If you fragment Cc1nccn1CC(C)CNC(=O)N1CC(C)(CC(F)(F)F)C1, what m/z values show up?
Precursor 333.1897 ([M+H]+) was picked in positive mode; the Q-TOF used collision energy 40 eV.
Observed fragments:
strong (>30%): 180.0640 251.1374
medium (5-30%): 73.0459 97.0455 117.0518 137.0581 140.0515 160.0575 180.1142
weak (<5%): 83.0613 118.0497 154.0846
CCS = 176.3
